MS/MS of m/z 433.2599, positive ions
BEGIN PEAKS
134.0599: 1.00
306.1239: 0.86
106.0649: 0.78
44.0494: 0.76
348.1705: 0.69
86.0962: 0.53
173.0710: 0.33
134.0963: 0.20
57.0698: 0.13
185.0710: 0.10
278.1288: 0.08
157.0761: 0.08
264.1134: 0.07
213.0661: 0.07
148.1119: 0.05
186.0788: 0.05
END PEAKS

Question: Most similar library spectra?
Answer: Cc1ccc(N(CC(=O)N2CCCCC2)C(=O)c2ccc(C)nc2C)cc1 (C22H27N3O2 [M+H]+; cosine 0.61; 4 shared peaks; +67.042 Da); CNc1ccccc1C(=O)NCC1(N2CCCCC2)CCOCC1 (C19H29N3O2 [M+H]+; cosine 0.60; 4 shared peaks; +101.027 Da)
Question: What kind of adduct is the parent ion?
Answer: [M+H]+
Question: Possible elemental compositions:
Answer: C26H32N4O2 (+0.2 ppm), C18H33F5N4O2 (+0.6 ppm), C20H39F3O4S (+1.2 ppm), C16H33FN10OS (-4.0 ppm); 44 CHNOPSFCl formulas within 5 ppm
Question: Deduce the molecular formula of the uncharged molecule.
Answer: C26H32N4O2
Question: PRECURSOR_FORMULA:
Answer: C26H33N4O2+
Question: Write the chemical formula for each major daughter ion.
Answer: 348.1705 C21H22N3O2+, 306.1239 C18H16N3O2+, 134.0599 C8H8NO+, 106.0649 C7H8N+, 44.0494 C2H6N+
Question: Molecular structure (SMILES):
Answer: CCCCN1CC(c2nc3ccccc3n2CC(=O)N(c2ccccc2)C(C)C)CC1=O
Question: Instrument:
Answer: Orbitrap ID-X
Question: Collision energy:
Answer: 60% (normalized)
